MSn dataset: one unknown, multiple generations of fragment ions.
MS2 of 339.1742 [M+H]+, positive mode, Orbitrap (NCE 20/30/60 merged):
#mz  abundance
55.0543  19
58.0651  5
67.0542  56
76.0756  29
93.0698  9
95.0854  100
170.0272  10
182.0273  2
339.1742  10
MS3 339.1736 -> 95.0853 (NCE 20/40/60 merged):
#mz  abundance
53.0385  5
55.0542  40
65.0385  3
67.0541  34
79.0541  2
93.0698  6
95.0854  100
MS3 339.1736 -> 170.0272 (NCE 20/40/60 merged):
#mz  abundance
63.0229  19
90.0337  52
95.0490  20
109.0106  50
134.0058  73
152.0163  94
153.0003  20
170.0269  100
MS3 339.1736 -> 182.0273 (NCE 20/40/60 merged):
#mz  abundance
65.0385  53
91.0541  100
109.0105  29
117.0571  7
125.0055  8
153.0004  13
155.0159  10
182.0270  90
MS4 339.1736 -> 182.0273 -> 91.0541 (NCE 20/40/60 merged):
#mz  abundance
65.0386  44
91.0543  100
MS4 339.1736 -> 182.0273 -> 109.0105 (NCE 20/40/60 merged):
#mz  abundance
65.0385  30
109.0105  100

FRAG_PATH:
C17H27N2O3S+ -(C10H16N2O3S)-> C7H11+
C17H27N2O3S+ -(C10H19NO)-> C7H8NO2S+
C17H27N2O3S+ -(C9H19NO)-> C8H8NO2S+ -(CHNO2S)-> C7H7+
C17H27N2O3S+ -(C9H19NO)-> C8H8NO2S+ -(C2H3NO2)-> C6H5S+
{"formula": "C17H26N2O3S", "smiles": "CN(CCO)S(=O)(=O)c1ccccc1CNC1CCC12CCC2"}
